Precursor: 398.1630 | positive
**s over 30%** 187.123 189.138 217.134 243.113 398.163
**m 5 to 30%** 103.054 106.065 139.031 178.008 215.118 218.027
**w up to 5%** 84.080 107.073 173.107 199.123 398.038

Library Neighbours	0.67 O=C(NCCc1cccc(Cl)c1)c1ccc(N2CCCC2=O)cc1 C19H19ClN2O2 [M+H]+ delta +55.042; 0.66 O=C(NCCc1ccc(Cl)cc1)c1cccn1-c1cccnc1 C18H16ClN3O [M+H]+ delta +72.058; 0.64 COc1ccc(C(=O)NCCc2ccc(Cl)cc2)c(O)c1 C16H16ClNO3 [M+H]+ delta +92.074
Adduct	[M+H]+
Candidate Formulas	C22H24ClN3O2 (0.0 ppm), C16H29Cl2F4NO (-1.3 ppm), C10H27ClF2N7O3P (-3.1 ppm), C18H17F2N9 (-4.5 ppm), C21H29Cl2NO2 (-4.6 ppm); 52 CHNOPSFCl formulas within 5 ppm
Formula	C22H24ClN3O2
Precursor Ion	C22H25ClN3O2+
Fragments	243.113 C14H15N2O2+; 217.134 C13H17N2O+; 189.138 C12H17N2+
Smiles	CN1C(=O)C2CCCCN2c2ccc(C(=O)NCCc3ccc(Cl)cc3)cc21
Name	N-[2-(4-CHLOROPHENYL)ETHYL]-5-METHYL-6-OXO-5H,6H,6AH,7H,8H,9H,10H-PYRIDO[1,2-A]QUINOXALINE-3-CARBOXAMIDE
Instrument	Orbitrap ID-X
Collision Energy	stepped or merged NCE 20/45/60
